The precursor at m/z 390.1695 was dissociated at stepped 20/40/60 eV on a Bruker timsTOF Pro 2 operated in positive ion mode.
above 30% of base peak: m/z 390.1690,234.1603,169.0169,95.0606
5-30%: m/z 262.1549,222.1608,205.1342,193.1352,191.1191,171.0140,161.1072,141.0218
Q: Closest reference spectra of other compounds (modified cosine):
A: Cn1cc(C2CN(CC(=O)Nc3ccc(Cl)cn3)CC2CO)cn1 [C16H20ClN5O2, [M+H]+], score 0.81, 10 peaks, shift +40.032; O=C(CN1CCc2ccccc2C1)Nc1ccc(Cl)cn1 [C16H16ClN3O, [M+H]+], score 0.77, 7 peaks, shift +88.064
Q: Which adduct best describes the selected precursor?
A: [M+H]+
Q: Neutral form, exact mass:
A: 389.1619
Q: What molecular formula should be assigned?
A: C19H24ClN5O2
Q: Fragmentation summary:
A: 262.1549 C14H20N3O2+, 234.1603 C13H20N3O+, 169.0169 C7H6ClN2O+, 141.0218 C6H6ClN2+, 95.0606 C5H7N2+
Q: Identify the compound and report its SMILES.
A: Cn1cc(C2CN(CC(=O)Nc3ccc(Cl)cn3)CC23CCOCC3)cn1
